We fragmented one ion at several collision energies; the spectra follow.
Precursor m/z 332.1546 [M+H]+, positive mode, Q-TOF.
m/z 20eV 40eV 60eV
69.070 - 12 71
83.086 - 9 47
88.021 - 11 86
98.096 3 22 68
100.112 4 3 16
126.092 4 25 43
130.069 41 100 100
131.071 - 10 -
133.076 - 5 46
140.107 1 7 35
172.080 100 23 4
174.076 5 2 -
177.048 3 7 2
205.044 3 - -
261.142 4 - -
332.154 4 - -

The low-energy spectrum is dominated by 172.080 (C8H14NOS+), the high-energy spectrum by 130.069 (C6H12NS+).
1. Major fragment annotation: 172.080 C8H14NOS+, 140.107 C8H14NO+, 130.069 C6H12NS+, 126.092 C7H12NO+, 100.112 C6H14N+, 98.096 C6H12N+, 88.021 C3H6NS+, 83.086 C6H11+
2. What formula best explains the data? C16H21N5OS
3. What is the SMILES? Cc1cccc(-n2nnnc2SCC(=O)N2CCC(C)CC2)c1
